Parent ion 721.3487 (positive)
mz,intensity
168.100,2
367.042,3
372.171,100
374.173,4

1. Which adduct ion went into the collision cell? [2M+Na]+
2. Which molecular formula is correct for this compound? C18H24FN3O3
3. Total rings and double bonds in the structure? 8
4. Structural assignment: N(CCc1c[nH]c2cc(F)ccc12)C(=O)N1CCOCC1CC(C)O
5. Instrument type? Bruker timsTOF Pro 2
6. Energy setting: 40 eV
7. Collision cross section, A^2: 252.3
